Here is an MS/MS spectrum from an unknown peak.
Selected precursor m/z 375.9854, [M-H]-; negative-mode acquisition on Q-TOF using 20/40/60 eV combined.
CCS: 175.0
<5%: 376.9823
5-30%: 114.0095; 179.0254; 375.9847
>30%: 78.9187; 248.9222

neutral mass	376.9933
precursor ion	C13H15BrNO5S-
fragments	248.9222 C7H6BrO3S-, 179.0254 C5H9NO4S-, 78.9187 Br-
diagnostic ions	78.9187 = bromide
formula	C13H16BrNO5S
rdbe	6
groups	carboxylic acid, methoxy, sulfonamide, benzene ring, piperidine, aryl bromide
smiles	COc1ccc(S(=O)(=O)N2CCCCC2C(=O)O)c(Br)c1
